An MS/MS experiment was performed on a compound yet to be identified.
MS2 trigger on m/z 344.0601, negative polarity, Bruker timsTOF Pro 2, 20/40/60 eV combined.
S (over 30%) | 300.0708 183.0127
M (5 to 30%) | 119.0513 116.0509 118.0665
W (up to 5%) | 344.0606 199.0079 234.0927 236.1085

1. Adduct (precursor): [M-H]-
2. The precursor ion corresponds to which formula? C17H14NO5S-
3. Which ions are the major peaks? 300.0708 C16H14NO3S-; 183.0127 C8H7O3S-; 119.0513 C8H7O-; 118.0665 C8H8N-; 116.0509 C8H6N-
4. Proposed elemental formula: C17H15NO5S
5. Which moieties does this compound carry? carboxylic acid; aniline nitrogen; sulfonamide; benzene ring
6. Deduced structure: O=C(O)c1cccc2c1N(S(=O)(=O)c1ccc3c(c1)CCO3)CC2
7. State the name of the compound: 1-(2,3-dihydro-1-benzofuran-5-sulfonyl)-2,3-dihydro-1H-indole-7-carboxylic acid
